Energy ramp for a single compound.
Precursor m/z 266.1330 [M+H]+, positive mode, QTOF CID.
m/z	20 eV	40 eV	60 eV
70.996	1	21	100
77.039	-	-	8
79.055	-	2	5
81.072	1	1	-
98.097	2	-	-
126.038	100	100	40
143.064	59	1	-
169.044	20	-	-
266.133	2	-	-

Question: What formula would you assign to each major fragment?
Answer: 169.044 C7H9N2OS+; 143.064 C6H11N2S+; 126.038 C6H8NS+
Question: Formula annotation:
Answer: C13H19N3OS
Question: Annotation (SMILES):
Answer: N(Cc1csc(CC)n1)C(=O)NC(C#C)C(C)C
